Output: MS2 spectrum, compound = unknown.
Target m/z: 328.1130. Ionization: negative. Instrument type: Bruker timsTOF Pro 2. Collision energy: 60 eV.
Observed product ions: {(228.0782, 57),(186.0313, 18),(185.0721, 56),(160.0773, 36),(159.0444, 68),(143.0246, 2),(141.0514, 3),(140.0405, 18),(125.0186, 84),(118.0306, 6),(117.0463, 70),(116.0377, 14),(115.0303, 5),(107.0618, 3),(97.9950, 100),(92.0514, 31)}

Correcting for [M-H]-, the parent compound comes out at 328.1130 + 1.0073 = 329.1203 Da.
Of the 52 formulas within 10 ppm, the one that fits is C17H19N3O2S (+1.5 ppm, RDBE 10).
Fragment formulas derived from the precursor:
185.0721 C11H9N2O-, loss of C6H9NOS
160.0773 C10H10NO-, loss of C7H8N2OS
159.0444 C10H7O2-, loss of C7H11N3S
140.0405 C6H8N2S-, loss of C11H10NO2
125.0186 C5H5N2S-, loss of C12H13NO2
117.0463 C7H5N2-, loss of C10H13NO2S
116.0377 C7H4N2-, loss of C10H14NO2S
97.9950 C3H2N2S-, loss of C14H16NO2
92.0514 C6H6N-, loss of C11H12N2O2S
Structural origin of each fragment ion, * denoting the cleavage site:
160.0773 *c1ccc(NC(=O)C2CC2)cc1
140.0405 *Nc1ncc(C(C)C)s1
97.9950 *Nc1ncc(*)s1
92.0514 *Nc1ccc(*)cc1
The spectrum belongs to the C17H19N3O2S compound CC(C)c1cnc(NC(=O)c2ccc(NC(=O)C3CC3)cc2)s1.
